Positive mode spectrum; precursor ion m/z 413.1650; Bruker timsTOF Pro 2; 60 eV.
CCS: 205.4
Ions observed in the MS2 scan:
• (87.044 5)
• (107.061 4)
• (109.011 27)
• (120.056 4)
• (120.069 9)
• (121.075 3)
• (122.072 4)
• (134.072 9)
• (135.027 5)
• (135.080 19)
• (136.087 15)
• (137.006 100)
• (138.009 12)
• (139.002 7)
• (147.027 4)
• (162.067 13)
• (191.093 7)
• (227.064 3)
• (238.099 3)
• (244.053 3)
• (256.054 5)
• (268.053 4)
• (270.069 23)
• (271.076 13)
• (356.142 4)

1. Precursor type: [M+H]+
2. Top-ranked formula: C21H24N4O3S
3. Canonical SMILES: O=C1CN(c2ccc(NC(=O)c3ccccc3SCC3CCCO3)cn2)CCN1
